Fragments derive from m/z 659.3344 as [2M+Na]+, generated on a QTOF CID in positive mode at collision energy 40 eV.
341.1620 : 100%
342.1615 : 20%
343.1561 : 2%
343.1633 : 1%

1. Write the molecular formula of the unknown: C13H26N4O3S
2. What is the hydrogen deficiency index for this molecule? 3
